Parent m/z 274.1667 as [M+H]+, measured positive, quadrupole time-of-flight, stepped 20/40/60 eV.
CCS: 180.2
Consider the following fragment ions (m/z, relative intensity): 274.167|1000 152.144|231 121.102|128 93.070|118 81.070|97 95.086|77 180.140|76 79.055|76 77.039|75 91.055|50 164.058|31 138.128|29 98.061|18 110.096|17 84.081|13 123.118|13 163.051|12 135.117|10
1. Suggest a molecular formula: C14H19N5O
2. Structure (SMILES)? n1c(C#N)ncn1CC(=O)NC1CC1C1CCCCC1
3. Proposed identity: 2-(3-cyano-1H-1,2,4-triazol-1-yl)-N-[(1R,2S)-2-cyclohexylcyclopropyl]acetamide
